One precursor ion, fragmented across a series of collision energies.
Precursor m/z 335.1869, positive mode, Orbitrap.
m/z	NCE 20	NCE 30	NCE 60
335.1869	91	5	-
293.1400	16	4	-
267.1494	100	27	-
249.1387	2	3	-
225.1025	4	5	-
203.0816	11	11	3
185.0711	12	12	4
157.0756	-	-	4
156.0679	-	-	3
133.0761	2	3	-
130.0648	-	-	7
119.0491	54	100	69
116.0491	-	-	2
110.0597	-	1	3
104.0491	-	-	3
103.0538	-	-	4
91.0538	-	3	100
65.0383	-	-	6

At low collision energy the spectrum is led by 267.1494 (C17H19N2O+); at high energy, 91.0538 (C7H7+) takes over.
{"adduct": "[M+H]+", "formula": "C20H22N4O", "smiles": "CC(C)N(Cc1ccccn1)C(=O)c1cccc(Cn2ccnc2)c1"}
